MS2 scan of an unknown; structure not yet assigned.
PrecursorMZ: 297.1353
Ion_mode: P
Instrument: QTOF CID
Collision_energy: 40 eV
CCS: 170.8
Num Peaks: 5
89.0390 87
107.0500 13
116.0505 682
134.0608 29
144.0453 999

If [M+H]+ is correct, the neutral compound is 297.1353 - 1.0073 = 296.1280 Da.
10 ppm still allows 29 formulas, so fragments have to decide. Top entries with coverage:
C9H16N10S 0.0 ppm, 100%
C13H17FN4O3 -1.5 ppm, 100%
C16H16N4O2 +2.4 ppm, 100%
C11H17ClN8 +5.2 ppm, 100%
Tied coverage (C16H16N4O2 / C9H16N10S). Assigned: C16H16N4O2 | +2.4 ppm | RDBE 11
Fragment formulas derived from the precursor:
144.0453 C9H6NO+, loss of C7H11N3O
116.0505 C8H6N+, loss of C8H11N3O2
89.0390 C7H5+, loss of C9H12N4O2
Substructures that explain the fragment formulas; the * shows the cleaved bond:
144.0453 *C(=O)c1cccc(CC#N)c1
116.0505 *c1cccc(CC#N)c1
89.0390 *Cc1cccc(*)c1
It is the C16H16N4O2 compound drawn as N#CCc1cccc(C(=O)NC2CC(O)C2n2cccn2)c1.
Other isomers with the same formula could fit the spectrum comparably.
